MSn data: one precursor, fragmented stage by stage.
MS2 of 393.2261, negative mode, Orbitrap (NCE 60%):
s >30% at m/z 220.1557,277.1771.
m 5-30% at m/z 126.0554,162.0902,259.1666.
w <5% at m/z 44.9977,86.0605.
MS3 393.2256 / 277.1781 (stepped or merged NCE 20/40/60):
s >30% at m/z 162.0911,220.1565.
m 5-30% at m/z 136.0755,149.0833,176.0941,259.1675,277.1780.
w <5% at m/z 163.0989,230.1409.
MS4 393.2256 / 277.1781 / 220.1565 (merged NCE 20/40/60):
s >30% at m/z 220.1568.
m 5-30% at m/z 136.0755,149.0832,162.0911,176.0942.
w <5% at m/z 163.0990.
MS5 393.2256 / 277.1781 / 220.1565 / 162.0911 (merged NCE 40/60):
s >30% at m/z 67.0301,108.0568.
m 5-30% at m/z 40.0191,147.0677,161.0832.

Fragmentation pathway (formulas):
C18H29N6O4-, minus C5H8O3 gives C13H21N6O-, minus C2H3NO gives C11H18N5-, minus C3H8N gives C8H10N4-
- The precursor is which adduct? [M+HCOO]-
- Formula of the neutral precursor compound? C17H28N6O2
- SMILES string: CCCC(=O)NCC(=O)Nc1c(C)nc(N2CCN(C)CC2)nc1C
